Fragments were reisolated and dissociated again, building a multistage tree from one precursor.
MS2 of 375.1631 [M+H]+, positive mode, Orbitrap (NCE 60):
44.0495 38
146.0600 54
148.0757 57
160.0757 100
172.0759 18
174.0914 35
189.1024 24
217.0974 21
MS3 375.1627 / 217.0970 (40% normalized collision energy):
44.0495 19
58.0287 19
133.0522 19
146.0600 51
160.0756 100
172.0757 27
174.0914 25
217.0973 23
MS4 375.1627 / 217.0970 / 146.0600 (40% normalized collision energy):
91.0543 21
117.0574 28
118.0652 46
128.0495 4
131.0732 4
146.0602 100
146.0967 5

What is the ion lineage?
C19H21F2N4O2+, minus C7H8F2N2 gives C12H13N2O2+, minus C3H5NO gives C9H8NO+
Q: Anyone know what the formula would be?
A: C19H20F2N4O2
Q: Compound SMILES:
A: CC(NC(=O)N1CC2CC(C1)c1cccc(=O)n1C2)c1c(F)cncc1F
